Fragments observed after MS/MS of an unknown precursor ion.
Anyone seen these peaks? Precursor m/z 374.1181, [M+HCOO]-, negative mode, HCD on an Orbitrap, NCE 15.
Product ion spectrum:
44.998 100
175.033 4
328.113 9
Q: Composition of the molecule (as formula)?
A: C17H19N3O2S
Q: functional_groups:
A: amide; methoxy; benzene ring; imidazole; thiazole
Q: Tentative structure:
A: c1cccc(-c2cn3c(CCC(=O)NCCOC)csc3n2)c1
